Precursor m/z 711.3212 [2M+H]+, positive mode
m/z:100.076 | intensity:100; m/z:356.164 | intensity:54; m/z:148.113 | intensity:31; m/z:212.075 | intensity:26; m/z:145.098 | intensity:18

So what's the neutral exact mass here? 355.1566. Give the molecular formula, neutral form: C16H25N3O4S. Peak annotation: 212.075 C10H14NO2S+; 145.098 C6H13N2O2+; 100.076 C5H10NO+. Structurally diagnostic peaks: 100.076 = methylene-morpholinium. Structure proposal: CC(NC(=O)CN1CCOCC1)c1ccc(S(=O)(=O)N(C)C)cc1. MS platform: Bruker timsTOF Pro 2. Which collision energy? 60 eV. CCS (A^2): 252.8.
